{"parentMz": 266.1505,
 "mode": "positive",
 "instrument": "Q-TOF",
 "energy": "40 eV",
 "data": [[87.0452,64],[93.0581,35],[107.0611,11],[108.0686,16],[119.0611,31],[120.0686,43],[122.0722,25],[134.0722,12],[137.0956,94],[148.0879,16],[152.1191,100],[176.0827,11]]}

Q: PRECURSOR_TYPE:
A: [M+H]+
Q: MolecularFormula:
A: C13H19N3O3
Q: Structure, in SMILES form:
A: CN(C)c1ncccc1N(C)C(=O)C1COCCO1
